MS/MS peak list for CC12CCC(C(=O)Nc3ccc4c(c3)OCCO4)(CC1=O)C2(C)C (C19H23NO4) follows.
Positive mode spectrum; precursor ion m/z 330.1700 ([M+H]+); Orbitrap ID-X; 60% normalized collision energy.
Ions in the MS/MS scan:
1) 55.0539,29 <C4H7+>
2) 57.0696,77 <C4H9+>
3) 67.0539,153 <C5H7+>
4) 69.0696,60 <C5H9+>
5) 79.0539,42 <C6H7+>
6) 81.0696,843 <C6H9+>
7) 83.0852,30 <C6H11+>
8) 95.0852,98 <C7H11+>
9) 109.0646,31 <C7H9O+>
10) 109.1010,20 <C8H13+>
11) 123.1166,999 <C9H15+>
12) 124.0191,32
13) 135.0439,56 <C8H7O2+>
14) 150.0548,138 <C8H8NO2+>
15) 151.1116,26 <C10H15O+>
16) 152.0706,61 <C8H10NO2+>
17) 153.0545,24
18) 204.0659,32 <C11H10NO3+>
19) 302.1763,21 <C18H24NO3+>
20) 330.1715,54
